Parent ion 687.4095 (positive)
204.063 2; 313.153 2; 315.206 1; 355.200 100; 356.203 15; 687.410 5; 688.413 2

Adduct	[2M+Na]+
Formula	C19H28N2O3
Fragments	355.200 C19H28N2NaO3+
Smiles	CC(C)Oc1ccc(C(=O)N2CCCC2C2CCCCC2O)nc1
Name	2-{1-[5-(propan-2-yloxy)pyridine-2-carbonyl]pyrrolidin-2-yl}cyclohexan-1-ol
Instrument	Bruker timsTOF Pro 2
Collision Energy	stepped 20/40/60 eV
Ccs	274.5
